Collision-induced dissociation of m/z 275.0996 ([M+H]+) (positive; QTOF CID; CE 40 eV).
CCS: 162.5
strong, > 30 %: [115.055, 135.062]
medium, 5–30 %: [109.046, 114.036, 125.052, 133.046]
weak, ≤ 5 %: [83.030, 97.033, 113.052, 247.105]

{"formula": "C15H12F2N2O", "smiles": "c1ccc(F)cc1C1(C(=O)Nc2ccncc2F)CC1"}
